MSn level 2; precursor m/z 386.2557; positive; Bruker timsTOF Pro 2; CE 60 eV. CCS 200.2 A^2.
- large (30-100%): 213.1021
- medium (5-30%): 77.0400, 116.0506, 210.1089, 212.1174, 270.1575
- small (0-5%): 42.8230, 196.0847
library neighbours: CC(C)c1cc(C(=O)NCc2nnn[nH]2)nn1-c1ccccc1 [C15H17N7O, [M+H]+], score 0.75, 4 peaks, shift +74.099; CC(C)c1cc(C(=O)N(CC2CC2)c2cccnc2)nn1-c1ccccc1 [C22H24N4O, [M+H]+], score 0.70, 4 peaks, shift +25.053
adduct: [M+NH4]+
neutral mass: 368.2212
formula: C21H28N4O2
groups: amide; pyridine; pyrazole
name: N-(pentan-3-yl)-N-(5,6,7,8-tetrahydroquinolin-8-yl)-5H,6H,7H-pyrazolo[3,2-b][1,3]oxazine-2-carboxamide
smiles: CCC(CC)N(C(=O)c1cc2n(n1)CCCO2)C1CCCc2cccnc21
